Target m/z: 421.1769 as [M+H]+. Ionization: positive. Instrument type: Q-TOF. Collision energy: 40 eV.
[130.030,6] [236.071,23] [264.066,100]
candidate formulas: C13H27ClF2N6O5 (-0.8 ppm), C16H32Cl2F2N4S (+0.8 ppm), C14H31ClFN4O5P (-2.0 ppm), C24H24N2O5 (+2.6 ppm), C16H28N4O7S (+4.2 ppm); 176 CHNOPSFCl formulas within 10 ppm
formula: C24H24N2O5
fragments: 264.066 C16H10NO3+, 236.071 C15H10NO2+, 130.030 C8H4NO+
smiles: CCOC(=O)C1CCCN(C(=O)c2cccc(CN3C(=O)c4ccccc4C3=O)c2)C1
name: ethyl 1-{3-[(1,3-dioxo-2,3-dihydro-1H-isoindol-2-yl)methyl]benzoyl}piperidine-3-carboxylate
